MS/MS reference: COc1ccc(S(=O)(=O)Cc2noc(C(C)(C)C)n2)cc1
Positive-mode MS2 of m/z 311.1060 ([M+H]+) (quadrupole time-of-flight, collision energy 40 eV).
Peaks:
peak	m/z	Abundance	assignment
1	78.047	206	C6H6+
2	108.057	999	C7H8O+
3	132.068	157
4	136.076	215
5	140.095	413	C7H12N2O+
6	148.064	493
7	155.016	529	C7H7O2S+
8	163.087	277
